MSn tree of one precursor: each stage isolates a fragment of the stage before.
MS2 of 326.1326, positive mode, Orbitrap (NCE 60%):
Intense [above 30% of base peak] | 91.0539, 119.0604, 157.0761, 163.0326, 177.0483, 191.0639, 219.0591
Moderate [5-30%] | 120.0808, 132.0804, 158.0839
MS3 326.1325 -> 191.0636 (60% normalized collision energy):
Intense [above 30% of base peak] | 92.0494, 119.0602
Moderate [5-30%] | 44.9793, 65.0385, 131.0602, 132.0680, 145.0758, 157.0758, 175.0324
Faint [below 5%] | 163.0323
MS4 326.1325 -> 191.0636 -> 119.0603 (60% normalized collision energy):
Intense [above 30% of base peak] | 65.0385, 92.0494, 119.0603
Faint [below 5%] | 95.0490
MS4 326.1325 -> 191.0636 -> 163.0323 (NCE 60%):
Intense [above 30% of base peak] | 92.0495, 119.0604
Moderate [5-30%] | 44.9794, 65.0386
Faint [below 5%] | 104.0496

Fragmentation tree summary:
C18H20N3OS+ -(C8H9NO)-> C10H11N2S+ -(C3H4S)-> C7H7N2+
C18H20N3OS+ -(C8H9NO)-> C10H11N2S+ -(C2H4)-> C8H7N2S+
Adduct	[M+H]+
Formula	C18H19N3OS
Smiles	CCn1c(SCC(=O)Nc2ccc(C)cc2)nc2ccccc21
